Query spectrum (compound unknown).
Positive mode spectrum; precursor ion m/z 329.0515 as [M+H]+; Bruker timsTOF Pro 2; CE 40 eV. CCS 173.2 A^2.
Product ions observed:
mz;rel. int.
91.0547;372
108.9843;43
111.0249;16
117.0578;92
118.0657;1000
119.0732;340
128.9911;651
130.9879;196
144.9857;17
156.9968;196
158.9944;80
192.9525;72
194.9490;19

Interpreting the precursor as [M+H]+ gives M = 329.0515 - 1.0073, i.e. 328.0442 Da.
Formula: C14H14ClFN2O2S, -1.9 ppm, RDBE 8 (one of 103 candidates at 10 ppm).
Main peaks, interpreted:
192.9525 C6H3ClFO2S+, loss of C8H12N2
119.0732 C8H9N+, loss of C6H6ClFNO2S
117.0578 C8H7N+, loss of C6H8ClFNO2S
108.9843 C6H2Cl+, loss of C8H13FN2O2S
91.0547 C7H7+, loss of C7H8ClFN2O2S; benzyl/tropylium
Cleavage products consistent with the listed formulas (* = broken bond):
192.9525 *S(=O)(=O)c1cc(F)ccc1Cl
119.0732 *CC(N)c1ccccc1
117.0578 *NCC(*)c1ccccc1
108.9843 *c1ccc(Cl)c(*)c1
Confirmed: C(N)(CNS(=O)(=O)c1cc(F)ccc1Cl)c1ccccc1 (C14H14ClFN2O2S).
